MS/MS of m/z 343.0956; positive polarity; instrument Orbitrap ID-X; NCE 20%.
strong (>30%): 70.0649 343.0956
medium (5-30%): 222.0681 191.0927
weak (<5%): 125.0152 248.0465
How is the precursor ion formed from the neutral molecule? [M+H]+. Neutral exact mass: 342.0884. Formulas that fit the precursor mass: C17H15ClN4O2 (-0.1 ppm), C9H17Cl2FN8O (-0.9 ppm), C14H24ClFO2S2 (-2.1 ppm), C10H15ClN10S (-2.1 ppm); 50 CHNOPSFCl formulas within 5 ppm. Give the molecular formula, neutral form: C17H15ClN4O2. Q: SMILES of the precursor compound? N#Cc1nccnc1OC1CCN(C(=O)Cc2ccc(Cl)cc2)C1.
